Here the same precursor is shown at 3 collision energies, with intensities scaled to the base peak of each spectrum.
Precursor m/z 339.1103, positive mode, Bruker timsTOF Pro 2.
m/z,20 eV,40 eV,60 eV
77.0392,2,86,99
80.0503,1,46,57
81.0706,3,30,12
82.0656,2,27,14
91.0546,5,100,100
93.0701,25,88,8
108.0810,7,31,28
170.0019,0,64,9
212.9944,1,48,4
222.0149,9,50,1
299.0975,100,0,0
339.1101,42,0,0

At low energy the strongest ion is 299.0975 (C12H16FN4O2S+), but at high energy 91.0546 (C7H7+) outgrows it.
adduct: [M+H]+
fragments: 299.0975 C12H16FN4O2S+; 222.0149 C6H6F2N3O2S+; 212.9944 C5H4F3N2O2S+; 170.0019 C5H4N3O2S+; 108.0810 C7H10N+; 93.0701 C7H9+; 91.0546 C7H7+; 82.0656 C5H8N+
formula: C12H17F3N4O2S
smiles: Cn1ncc(C(F)(F)F)c1S(=O)(=O)NC1CC(N)C12CCC2
name: N-{3-aminospiro[3.3]heptan-1-yl}-1-methyl-4-(trifluoromethyl)-1H-pyrazole-5-sulfonamide
